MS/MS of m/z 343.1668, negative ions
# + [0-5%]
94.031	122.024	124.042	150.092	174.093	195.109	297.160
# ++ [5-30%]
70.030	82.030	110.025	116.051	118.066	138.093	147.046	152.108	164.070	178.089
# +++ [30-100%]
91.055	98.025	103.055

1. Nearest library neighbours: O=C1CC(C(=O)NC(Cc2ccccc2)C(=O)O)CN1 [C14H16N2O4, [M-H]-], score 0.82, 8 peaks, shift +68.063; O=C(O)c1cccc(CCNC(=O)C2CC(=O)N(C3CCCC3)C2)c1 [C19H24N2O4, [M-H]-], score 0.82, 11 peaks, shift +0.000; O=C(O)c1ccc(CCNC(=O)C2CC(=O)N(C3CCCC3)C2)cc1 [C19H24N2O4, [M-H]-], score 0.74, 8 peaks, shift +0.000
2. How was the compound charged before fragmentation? [M-H]-
3. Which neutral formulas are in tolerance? C10H26FN6O4P (+1.0 ppm), C19H24N2O4 (+1.4 ppm), C16H28ClF3O2 (+3.1 ppm); 52 CHNOPSFCl formulas within 10 ppm
4. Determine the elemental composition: C19H24N2O4
5. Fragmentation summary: 147.046 C9H7O2-, 138.093 C8H12NO-, 110.025 C5H4NO2-, 103.055 C8H7-, 98.025 C4H4NO2-, 91.055 C7H7-, 82.030 C4H4NO-, 70.030 C3H4NO-
6. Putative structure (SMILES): O=C(NC(Cc1ccccc1)C(=O)O)C1CC(=O)N(C2CCCC2)C1
7. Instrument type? Bruker timsTOF Pro 2
8. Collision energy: 60 eV
9. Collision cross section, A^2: 187.0
